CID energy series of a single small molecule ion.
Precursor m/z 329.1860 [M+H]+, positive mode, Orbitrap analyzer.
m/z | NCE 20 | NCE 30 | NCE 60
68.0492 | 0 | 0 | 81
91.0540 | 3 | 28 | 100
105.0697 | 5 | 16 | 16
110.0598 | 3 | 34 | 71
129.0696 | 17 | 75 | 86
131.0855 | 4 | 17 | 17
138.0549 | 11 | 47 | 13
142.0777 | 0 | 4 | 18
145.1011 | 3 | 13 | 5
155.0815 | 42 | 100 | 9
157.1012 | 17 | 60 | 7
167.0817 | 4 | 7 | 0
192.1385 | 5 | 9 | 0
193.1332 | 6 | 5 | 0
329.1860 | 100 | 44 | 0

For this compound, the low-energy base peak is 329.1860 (C19H25N2O3+) and the high-energy base peak is 91.0540 (C7H7+).
FORMULA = C19H24N2O3
SMILES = Cc1noc(C)c1CC(=O)NCC1(c2ccccc2)CCOCC1
